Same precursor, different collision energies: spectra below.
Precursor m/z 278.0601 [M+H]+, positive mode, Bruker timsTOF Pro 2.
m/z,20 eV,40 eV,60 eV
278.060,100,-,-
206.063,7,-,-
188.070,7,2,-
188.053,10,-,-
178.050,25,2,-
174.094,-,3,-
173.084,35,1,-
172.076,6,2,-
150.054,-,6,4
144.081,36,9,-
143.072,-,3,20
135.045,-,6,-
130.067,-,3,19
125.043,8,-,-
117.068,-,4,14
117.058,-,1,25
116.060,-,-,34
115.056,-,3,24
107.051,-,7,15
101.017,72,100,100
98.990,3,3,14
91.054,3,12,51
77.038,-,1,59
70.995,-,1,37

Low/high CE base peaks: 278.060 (C12H12N3O3S+) / 101.017 (C3H5N2S+).
Q: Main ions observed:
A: 178.050 C9H8NO3+; 117.058 C8H7N+; 101.017 C3H5N2S+; 91.054 C7H7+; 77.038 C6H5+
Q: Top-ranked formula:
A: C12H11N3O3S
Q: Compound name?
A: 3-methyl-4-(4-methyl-1,2,3-thiadiazole-5-amido)benzoic acid
Q: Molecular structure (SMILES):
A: N(C(=O)c1snnc1C)c1ccc(C(=O)O)cc1C
